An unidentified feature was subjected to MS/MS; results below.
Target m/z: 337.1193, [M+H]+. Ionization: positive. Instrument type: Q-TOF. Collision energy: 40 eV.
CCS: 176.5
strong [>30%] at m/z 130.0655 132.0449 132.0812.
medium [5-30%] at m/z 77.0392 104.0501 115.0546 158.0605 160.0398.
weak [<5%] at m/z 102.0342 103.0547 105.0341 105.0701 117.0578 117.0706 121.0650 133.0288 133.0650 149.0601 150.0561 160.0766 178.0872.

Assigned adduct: [M+H]+. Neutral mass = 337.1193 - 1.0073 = 336.1120 Da.
Neutral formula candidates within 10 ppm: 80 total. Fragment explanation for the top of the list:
C16H17FN2O5 -0.4 ppm, 100%
C12H16N8O2S +1.0 ppm, 100%
C19H16N2O4 +3.0 ppm, 100%
Parsimony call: C19H16N2O4 (+3.0 ppm, RDBE 13) beats C16H17FN2O5, which covers the fragments equally but needs more heteroatom kinds.
Identify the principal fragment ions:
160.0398 C9H6NO2+, loss of C10H11NO2
158.0605 C10H8NO+, loss of C9H9NO3
132.0812 C9H10N+, loss of C10H7NO4
132.0449 C8H6NO+, loss of C11H11NO3
130.0655 C9H8N+, loss of C10H9NO4
115.0546 C9H7+, loss of C10H10N2O4
77.0392 C6H5+, loss of C13H12N2O4; phenyl
Parts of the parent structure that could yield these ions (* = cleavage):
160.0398 *C(=O)Cc1noc2ccccc12
132.0812 *C1CN(*)Cc2ccccc21
132.0449 *Cc1noc2ccccc12
130.0655 *C1CN(*)Cc2ccccc21
Result: 2-[2-(1,2-benzoxazol-3-yl)acetyl]-1,2,3,4-tetrahydroisoquinoline-4-carboxylic acid | C19H16N2O4 | O=C(O)C1CN(C(=O)Cc2noc3ccccc23)Cc2ccccc21
Note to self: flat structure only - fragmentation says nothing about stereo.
